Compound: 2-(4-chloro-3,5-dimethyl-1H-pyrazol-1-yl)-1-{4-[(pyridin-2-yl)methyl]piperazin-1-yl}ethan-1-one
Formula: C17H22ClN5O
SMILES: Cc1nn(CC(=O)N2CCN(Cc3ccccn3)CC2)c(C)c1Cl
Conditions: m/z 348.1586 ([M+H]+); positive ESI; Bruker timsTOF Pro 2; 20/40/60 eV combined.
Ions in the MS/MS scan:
[(80.051, 0.02) (92.051, 0.06) (99.093, 0.02) (116.027, 0.03) (135.093, 0.10) (143.038, 0.51) (171.033, 0.10) (178.135, 0.29) (188.119, 0.04) (214.076, 0.06) (348.160, 1.00)]
Ion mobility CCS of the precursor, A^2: 176.2
